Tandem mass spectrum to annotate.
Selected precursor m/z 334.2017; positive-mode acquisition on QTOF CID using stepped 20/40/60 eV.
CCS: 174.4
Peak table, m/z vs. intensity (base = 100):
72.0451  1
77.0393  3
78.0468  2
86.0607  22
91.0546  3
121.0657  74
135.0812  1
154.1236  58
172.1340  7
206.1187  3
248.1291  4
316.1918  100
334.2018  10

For [M+H]+ the neutral molecule weighs 334.2017 - 1.0073 = 333.1944.
Searched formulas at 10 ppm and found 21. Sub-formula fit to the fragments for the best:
C12H27N7O2S -0.8 ppm, 99%
C19H27NO4 +1.2 ppm, 100%
C13H28N5O3P +4.3 ppm, 99%
C12H24FN7O3 +5.9 ppm, 99%
Going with C19H27NO4 here - most fragments fit it, +1.2 ppm off, RDBE 7.
Peak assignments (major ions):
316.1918 C19H26NO3+, loss of water (H2O)
172.1340 C9H18NO2+, loss of C10H10O2
154.1236 C9H16NO+, loss of C10H12O3
121.0657 C8H9O+, loss of C11H19NO3; methoxybenzyl
86.0607 C4H8NO+, loss of C15H20O3
Q: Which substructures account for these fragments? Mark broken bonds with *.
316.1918 *C1CCCC1C1COCCN1C(=O)CCc1ccc(OC)cc1
172.1340 *N1CCOCC1C1CCCC1O
154.1236 *C1CCCC1C1COCCN1*
121.0657 *Cc1ccc(OC)cc1
Taken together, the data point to COc1ccc(CCC(=O)N2CCOCC2C2CCCC2O)cc1 (C19H27NO4).
